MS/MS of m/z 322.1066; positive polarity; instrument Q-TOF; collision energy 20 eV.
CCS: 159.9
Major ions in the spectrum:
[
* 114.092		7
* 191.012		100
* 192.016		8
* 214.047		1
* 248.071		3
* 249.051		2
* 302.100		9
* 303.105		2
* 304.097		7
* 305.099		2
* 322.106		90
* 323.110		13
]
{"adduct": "[M+H]+", "formula": "C14H15F4NO3", "smiles": "CC1COC(CO)CN1C(=O)c1ccc(F)cc1C(F)(F)F"}
